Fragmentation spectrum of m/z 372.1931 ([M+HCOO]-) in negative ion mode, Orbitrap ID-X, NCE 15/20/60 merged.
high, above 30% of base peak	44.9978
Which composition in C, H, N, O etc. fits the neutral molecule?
C19H25N3O2
Groups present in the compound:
amide, benzene ring, imidazole
Give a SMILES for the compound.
C(NC(=O)CCc1ccc(C(C)C)cc1)c1cnc2n1CCOC2
